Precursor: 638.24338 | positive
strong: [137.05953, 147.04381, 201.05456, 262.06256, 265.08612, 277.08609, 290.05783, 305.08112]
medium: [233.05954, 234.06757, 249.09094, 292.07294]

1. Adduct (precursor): [M+NH4]+
2. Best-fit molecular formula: C30H36O14
3. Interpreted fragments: 305.08112 C19H13O4+, 277.08609 C18H13O3+, 265.08612 C17H13O3+, 262.06256 C17H10O3+, 234.06757 C16H10O2+, 201.05456 C12H9O3+, 147.04381 C9H7O2+, 137.05953 C8H9O2+
4. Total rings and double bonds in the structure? 13
5. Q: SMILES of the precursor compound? COc1cc(C2Oc3c(OC)cc(C=CC(=O)OCC4OC(OC(C)(C)C(=O)O)C(O)C(O)C4O)cc3C2CO)ccc1O
6. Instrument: Orbitrap ID-X
7. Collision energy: NCE 60
